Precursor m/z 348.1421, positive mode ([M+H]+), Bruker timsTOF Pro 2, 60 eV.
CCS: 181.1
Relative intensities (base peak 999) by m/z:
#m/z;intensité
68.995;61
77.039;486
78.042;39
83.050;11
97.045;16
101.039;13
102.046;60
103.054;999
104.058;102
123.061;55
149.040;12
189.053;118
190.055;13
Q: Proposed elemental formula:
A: C16H20F3NO4
Q: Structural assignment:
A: O=C(COCC1CCOC1)NC(C)c1ccc(OC(F)(F)F)cc1
